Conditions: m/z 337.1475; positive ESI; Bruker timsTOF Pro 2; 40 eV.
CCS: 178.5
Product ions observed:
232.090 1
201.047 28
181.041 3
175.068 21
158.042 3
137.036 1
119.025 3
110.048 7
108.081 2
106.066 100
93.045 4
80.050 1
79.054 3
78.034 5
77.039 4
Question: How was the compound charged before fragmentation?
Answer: [M+H]+
Question: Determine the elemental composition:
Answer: C16H18F2N4O2
Question: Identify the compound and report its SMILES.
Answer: CC(c1cccnc1)N(C)C(=O)Nc1cccc(OCC(F)F)n1
